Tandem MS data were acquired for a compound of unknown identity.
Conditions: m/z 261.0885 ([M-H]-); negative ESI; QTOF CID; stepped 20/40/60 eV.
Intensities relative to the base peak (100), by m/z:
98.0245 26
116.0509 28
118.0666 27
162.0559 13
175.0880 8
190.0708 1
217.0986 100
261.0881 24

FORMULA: C13H14N2O4
SMILES: CC(=O)NCC(=O)N1CCc2cc(C(=O)O)ccc21
